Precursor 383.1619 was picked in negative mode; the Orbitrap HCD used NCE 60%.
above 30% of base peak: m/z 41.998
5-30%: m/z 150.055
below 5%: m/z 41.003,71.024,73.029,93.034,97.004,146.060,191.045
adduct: [M-H]-
neutral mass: 384.1685
formula: C21H24N2O5
fragments: 41.998 CNO-
rdbe: 11
smiles: COC(=O)CCNC(=O)C(Cc1ccccc1)NC(=O)c1ccc(OC)cc1
